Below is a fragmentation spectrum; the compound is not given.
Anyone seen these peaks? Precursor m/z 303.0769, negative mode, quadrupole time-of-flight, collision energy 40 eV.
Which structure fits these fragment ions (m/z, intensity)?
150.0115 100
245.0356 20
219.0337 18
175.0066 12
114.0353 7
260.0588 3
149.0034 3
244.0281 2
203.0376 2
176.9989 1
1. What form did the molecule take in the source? [M-H]-
2. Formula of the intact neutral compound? C13H13ClN6O
3. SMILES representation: CC(NC(=O)c1cc2cc(Cl)ccc2[nH]1)c1nnnn1C
